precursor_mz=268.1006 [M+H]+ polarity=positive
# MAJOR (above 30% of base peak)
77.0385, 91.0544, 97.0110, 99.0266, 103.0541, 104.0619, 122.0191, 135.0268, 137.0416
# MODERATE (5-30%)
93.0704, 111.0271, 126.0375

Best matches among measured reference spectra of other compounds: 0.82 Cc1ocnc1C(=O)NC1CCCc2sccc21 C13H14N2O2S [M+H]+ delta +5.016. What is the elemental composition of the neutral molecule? C13H17NO3S. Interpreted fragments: 137.0416 C8H9S+; 135.0268 C8H7S+; 122.0191 C7H6S+; 99.0266 C5H7S+; 97.0110 C5H5S+. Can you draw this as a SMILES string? Cc1ccc(C2C(C(=O)O)CC(=O)N2C(C)C)s1. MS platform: Bruker timsTOF Pro 2. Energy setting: 60 eV. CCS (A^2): 158.4.
